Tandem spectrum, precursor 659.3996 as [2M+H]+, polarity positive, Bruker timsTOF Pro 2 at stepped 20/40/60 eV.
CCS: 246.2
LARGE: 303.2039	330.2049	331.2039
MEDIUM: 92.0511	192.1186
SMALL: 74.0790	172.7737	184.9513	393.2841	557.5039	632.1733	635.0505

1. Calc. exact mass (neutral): 329.1964
2. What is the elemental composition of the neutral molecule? C16H23N7O
3. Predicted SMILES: CCC(Nc1nnnn1-c1ccccc1)C(=O)N1CCCC(N)C1
4. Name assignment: 1-(3-aminopiperidin-1-yl)-2-[(1-phenyl-1H-1,2,3,4-tetrazol-5-yl)amino]butan-1-one
